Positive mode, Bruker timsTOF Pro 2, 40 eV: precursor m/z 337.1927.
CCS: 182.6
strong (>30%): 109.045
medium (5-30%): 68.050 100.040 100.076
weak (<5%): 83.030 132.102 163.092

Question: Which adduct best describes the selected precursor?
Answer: [M+H]+
Question: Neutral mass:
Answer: 336.1849
Question: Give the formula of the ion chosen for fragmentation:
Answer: C18H26FN2O3+
Question: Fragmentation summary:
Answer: 163.092 C11H12F+; 132.102 C6H14NO2+; 109.045 C7H6F+; 100.076 C5H10NO+; 100.040 C4H6NO2+; 68.050 C4H6N+
Question: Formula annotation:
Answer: C18H25FN2O3
Question: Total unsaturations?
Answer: 7
Question: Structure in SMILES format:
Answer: COC1CN(C(=O)NC(c2ccc(F)cc2)C2CCC2)CC1OC
